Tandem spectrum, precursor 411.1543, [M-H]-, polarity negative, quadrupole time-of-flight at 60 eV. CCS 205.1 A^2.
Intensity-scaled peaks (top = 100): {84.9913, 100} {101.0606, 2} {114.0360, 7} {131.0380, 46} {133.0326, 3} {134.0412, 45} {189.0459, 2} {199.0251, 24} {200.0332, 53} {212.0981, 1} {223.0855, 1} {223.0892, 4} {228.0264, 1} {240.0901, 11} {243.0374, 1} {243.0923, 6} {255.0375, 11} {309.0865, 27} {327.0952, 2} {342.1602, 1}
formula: C20H23F3N2O4
smiles: c1c(C(=O)N2CCC(OC3CCOCC3)CC2)[nH]c2cc(OC(F)(F)F)ccc12
